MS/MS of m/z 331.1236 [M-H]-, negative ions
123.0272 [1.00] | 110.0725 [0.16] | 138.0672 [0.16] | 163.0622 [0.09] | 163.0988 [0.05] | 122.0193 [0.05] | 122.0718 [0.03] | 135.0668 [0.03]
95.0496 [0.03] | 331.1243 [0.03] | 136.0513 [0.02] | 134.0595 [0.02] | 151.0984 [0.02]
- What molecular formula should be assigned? C16H20N4O2S
- how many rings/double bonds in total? 9
- Present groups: amide, morpholine, thiophene
- Translate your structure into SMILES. CCc1n[nH]c(C2CN(C(=O)c3sccc3C3CC3)CCO2)n1
- Instrument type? Bruker timsTOF Pro 2
- CE: 40 eV
- Collision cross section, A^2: 177.4
